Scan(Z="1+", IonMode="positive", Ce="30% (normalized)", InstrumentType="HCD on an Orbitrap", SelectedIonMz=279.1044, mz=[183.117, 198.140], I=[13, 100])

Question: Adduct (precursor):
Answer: [M+H]+
Question: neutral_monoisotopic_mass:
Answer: 278.0977
Question: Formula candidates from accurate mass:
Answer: C15H18O3S (-1.9 ppm), C12H16F2O5 (+2.0 ppm), C10H18F4O2S (+2.7 ppm), C5H14ClF3N8 (-3.9 ppm); 12 CHNOPSFCl formulas within 5 ppm
Question: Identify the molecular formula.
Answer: C15H18O3S
Question: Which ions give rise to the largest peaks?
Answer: 198.140 C15H18+, 183.117 C14H15+
Question: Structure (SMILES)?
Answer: Cc1cc(S(=O)(=O)O)c2c(C)ccc(C(C)C)cc1-2
Question: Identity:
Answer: Gualenic acid
